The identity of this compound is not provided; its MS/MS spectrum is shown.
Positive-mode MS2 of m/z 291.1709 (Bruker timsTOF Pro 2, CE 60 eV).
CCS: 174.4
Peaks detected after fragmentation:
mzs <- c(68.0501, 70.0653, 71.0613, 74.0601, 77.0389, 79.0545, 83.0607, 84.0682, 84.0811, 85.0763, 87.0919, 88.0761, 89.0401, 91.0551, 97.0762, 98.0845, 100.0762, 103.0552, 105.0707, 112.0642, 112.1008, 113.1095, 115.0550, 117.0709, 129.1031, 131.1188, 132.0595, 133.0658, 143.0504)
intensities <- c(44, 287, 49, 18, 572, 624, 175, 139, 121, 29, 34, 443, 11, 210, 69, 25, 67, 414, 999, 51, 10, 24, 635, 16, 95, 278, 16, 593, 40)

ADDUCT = [M+H]+
FORMULA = C16H22N2O3
SMILES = c12ccccc1CC(O)(C(=O)N1CCN(CCO)CC1)C2
